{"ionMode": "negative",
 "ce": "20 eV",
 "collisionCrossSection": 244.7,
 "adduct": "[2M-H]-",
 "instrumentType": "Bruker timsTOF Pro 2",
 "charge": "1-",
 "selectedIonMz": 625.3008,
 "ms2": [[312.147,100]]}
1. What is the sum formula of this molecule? C16H19N5O2
